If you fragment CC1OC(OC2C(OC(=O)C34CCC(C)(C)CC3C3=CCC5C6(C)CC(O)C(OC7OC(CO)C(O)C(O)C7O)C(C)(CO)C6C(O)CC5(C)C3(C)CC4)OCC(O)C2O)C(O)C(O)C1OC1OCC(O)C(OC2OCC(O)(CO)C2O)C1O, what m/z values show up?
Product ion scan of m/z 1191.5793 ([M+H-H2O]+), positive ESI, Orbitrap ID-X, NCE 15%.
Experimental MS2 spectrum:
peak|m/z|intensity
1|279.108|0.64
2|451.321|0.49
3|469.333|1.00
